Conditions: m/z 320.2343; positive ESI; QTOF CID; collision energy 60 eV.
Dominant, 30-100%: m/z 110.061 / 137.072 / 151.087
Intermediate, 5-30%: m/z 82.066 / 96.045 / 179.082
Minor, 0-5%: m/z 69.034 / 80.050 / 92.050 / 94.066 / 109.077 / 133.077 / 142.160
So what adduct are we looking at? [M+H]+. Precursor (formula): C18H30N3O2+. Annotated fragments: 179.082 C9H11N2O2+; 151.087 C8H11N2O+; 142.160 C9H20N+; 137.072 C7H9N2O+; 133.077 C8H9N2+; 110.061 C6H8NO+; 96.045 C5H6NO+; 82.066 C5H8N+. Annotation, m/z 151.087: C8H11N2O+. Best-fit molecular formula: C18H29N3O2. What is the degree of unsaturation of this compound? 6. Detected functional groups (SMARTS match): amide; pyrimidine. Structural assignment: CCCC1CCCN(C(=O)CCc2c(C)nc(C)[nH]c2=O)CC1.
